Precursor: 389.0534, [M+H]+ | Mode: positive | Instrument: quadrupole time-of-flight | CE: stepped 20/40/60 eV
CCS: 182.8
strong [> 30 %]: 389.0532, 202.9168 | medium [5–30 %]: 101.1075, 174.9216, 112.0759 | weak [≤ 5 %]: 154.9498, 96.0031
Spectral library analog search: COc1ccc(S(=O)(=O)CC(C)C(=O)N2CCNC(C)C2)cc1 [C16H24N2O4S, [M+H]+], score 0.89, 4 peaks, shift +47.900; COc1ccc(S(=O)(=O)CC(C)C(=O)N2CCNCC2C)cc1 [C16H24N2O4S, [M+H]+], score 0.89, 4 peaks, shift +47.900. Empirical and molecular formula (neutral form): C15H21BrN2O3S. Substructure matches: amide; sulfone; secondary amine; benzene ring; piperazine; aryl bromide. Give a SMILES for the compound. CC(CS(=O)(=O)c1ccc(Br)cc1)C(=O)N1CCNCC1C.
